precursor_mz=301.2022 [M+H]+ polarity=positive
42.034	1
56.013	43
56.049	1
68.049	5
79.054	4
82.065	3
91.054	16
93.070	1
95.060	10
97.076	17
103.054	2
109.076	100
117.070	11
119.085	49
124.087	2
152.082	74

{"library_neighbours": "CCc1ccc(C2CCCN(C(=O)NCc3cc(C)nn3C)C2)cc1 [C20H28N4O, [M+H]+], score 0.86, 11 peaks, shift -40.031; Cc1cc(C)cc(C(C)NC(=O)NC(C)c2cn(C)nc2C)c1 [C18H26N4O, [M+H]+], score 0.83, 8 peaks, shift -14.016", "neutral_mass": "300.1950", "formula": "C17H24N4O", "fragments": "152.082 C7H10N3O+, 119.085 C9H11+, 117.070 C9H9+, 109.076 C6H9N2+, 97.076 C5H9N2+, 95.060 C5H7N2+, 91.054 C7H7+, 56.013 C2H2NO+", "smiles": "Cc1ccc(C(C)N(C)C(=O)NCc2cc(C)nn2C)cc1", "instrument": "Orbitrap ID-X", "collision_energy": "NCE 60%"}
